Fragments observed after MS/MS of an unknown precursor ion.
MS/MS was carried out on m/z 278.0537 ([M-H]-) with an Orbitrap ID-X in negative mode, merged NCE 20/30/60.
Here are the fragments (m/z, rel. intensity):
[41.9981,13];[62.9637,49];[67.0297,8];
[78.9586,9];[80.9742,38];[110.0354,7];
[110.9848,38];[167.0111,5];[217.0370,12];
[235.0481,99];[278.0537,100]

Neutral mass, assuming [M-H]-: 278.0537 + 1.0073 = 279.0610 Da.
Formula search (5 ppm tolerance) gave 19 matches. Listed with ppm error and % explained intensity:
C6H16F2N3O3PS -3.0 ppm, 82%
C7H16ClF2N3O2S -3.6 ppm, 79%
C8H14N3O6P -3.7 ppm, 100%
C9H14ClN3O5 -4.4 ppm, 100%
Fragment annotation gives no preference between C8H14N3O6P and C9H14ClN3O5; C8H14N3O6P is the formula (-3.7 ppm, RDBE 4).
Key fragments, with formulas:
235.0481 C7H12N2O5P-, loss of CHNO
217.0370 C7H10N2O4P-, loss of CH3NO2
110.9848 CH4O4P-, loss of C7H9N3O2
110.0354 C4H4N3O-, loss of C4H9O5P
80.9742 H2O3P-, loss of C8H11N3O3
78.9586 O3P-, loss of C8H13N3O3; metaphosphate
67.0297 C3H3N2-, loss of C5H10NO6P
62.9637 O2P-, loss of C8H13N3O4
41.9981 CNO-, loss of C7H13N2O5P; cyanate
Substructure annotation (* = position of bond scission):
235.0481 *c1ccn(CC(*)OCP(=O)(O)O)c(=O)n1
110.9848 *OCP(=O)(O)O
110.0354 *n1ccc(N)nc1=O
80.9742 *P(=O)(O)O
Final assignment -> Cidofovir, C8H14N3O6P, Nc1ccn(CC(CO)OCP(=O)(O)O)c(=O)n1
